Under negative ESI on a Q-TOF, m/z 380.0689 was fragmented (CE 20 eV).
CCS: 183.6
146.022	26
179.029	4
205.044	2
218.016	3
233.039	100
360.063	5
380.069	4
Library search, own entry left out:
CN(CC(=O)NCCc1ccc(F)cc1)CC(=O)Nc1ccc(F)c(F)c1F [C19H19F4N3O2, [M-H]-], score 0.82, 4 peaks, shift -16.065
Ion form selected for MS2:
[M-H]-
Formulas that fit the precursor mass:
C17H14F3N3O2S (+0.8 ppm), C15H11N9O2S (+1.4 ppm), C14H16ClN7O2S (-3.4 ppm), C11H14ClF6N5O (-7.7 ppm); 158 CHNOPSFCl formulas within 10 ppm
Give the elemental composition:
C17H14F3N3O2S
What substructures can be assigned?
amide, methoxy, thioether, benzene ring, imidazole, aryl fluoride
Canonical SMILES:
COc1ccc2nc(SC(C)C(=O)Nc3ccc(F)c(F)c3F)[nH]c2c1
